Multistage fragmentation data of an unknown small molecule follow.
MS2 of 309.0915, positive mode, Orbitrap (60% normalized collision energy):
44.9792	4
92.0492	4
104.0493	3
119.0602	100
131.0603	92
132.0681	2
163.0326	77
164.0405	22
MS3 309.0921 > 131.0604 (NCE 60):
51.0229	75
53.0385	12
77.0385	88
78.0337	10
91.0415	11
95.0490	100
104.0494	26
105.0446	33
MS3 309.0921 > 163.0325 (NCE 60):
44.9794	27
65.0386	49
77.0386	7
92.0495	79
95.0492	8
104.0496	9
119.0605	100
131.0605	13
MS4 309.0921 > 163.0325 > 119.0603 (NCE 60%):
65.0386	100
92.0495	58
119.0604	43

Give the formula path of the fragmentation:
C15H13N6S+ -(C7H6N4S)-> C8H7N2+
C15H13N6S+ -(C7H6N4)-> C8H7N2S+ -(CS)-> C7H7N2+
Q: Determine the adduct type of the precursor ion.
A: [M+H]+
Q: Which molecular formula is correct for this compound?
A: C15H12N6S
Q: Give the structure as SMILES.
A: c1ccc(-n2nnnc2SCc2nc3ccccc3[nH]2)cc1
